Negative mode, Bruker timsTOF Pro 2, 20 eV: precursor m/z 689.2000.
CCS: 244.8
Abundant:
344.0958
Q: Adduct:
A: [2M-H]-
Q: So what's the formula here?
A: C18H19NO4S
Q: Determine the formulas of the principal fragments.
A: 344.0958 C18H18NO4S-
